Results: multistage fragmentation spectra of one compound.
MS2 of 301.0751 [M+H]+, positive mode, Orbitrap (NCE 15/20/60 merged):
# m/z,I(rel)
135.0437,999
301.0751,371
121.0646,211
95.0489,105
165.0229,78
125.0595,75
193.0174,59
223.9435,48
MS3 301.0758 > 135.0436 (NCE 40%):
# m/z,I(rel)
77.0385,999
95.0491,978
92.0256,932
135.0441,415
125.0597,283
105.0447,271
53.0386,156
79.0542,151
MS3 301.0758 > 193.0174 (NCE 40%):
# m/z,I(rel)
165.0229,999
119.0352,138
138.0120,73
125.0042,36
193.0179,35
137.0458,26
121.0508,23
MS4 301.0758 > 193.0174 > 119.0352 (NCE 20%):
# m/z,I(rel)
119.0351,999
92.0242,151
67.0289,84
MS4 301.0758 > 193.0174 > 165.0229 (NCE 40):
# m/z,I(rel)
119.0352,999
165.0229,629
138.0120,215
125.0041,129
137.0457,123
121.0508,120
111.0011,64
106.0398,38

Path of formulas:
C14H13N4O2S+ -(C6H6N4S)-> C8H7O2+
C14H13N4O2S+ -(C7H8O)-> C7H5N4OS+ -(C2H2OS)-> C5H3N4+
C14H13N4O2S+ -(C7H8O)-> C7H5N4OS+ -(CO)-> C6H5N4S+
Q: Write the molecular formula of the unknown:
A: C14H12N4O2S
Q: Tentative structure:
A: COc1ccc(C(=O)CSc2ncnc3nc[nH]c23)cc1
Q: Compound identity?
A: 1-(4-methoxyphenyl)-2-(7H-purin-6-ylsulfanyl)ethanone
